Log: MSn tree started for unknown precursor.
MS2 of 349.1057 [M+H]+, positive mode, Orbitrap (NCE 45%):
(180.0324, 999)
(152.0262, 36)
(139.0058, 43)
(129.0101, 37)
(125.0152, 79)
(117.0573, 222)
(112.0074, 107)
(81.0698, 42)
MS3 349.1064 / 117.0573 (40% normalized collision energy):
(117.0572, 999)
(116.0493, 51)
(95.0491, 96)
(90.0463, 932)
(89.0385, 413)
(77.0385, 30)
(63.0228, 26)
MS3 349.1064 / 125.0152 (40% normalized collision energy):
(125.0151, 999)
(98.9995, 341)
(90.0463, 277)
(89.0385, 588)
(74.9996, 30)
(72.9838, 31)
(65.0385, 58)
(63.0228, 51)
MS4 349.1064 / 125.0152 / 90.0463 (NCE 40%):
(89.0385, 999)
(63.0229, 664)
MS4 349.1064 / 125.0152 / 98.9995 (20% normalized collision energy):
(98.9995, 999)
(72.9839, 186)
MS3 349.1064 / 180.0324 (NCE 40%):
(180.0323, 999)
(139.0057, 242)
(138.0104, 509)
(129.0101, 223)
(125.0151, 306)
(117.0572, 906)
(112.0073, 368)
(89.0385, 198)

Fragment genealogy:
C16H18ClN4O3+, minus C8H11ClN3O3 gives C8H7N+
C16H18ClN4O3+, minus C8H11NO3 gives C8H7ClN3+
{"formula": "C16H17ClN4O3", "smiles": "O=C(NC1CCC(C(=O)O)CC1)c1cnnn1-c1ccccc1Cl"}
